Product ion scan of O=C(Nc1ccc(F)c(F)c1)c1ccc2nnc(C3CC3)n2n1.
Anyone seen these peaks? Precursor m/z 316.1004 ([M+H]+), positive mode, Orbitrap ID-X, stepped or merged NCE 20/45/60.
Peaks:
56.049[37], 79.028[50], 101.020[62], 128.030[756] [C6H4F2N+], 151.061[43], 156.025[171] [C7H4F2NO+], 161.082[403] [C8H9N4+], 316.100[999] [C15H12F2N5O+]
